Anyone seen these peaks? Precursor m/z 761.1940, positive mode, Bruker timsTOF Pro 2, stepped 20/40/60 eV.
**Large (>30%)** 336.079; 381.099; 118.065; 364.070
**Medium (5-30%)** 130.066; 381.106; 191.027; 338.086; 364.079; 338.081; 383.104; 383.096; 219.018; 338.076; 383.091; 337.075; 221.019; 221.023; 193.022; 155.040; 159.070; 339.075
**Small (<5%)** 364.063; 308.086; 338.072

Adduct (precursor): [2M+H]+. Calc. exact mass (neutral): 380.0928. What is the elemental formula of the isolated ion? C42H35Cl2N4O6+. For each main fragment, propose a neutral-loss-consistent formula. 130.066 C9H8N+, 118.065 C8H8N+. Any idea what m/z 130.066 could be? C9H8N+. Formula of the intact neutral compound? C21H17ClN2O3. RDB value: 14. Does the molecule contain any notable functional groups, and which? amide, benzene ring, aryl chloride. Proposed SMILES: NC(=O)C1Cc2ccccc2N1C(=O)COc1ccc(Cl)c2ccccc12.
